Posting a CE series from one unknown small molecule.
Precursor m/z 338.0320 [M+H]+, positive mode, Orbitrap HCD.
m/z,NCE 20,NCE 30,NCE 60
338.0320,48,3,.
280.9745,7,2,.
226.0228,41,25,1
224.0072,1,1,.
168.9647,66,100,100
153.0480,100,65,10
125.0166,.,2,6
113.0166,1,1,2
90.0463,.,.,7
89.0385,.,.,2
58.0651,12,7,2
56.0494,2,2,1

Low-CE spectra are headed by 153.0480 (C7H9N2S+); high-CE spectra are headed by 168.9647 (C7H6Br+).
Top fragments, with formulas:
226.0228 C10H13BrN+, 168.9647 C7H6Br+, 153.0480 C7H9N2S+, 58.0651 C3H8N+
Identify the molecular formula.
C14H16BrN3S
What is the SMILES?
Brc1ccc(CNCCCSc2ncccn2)cc1
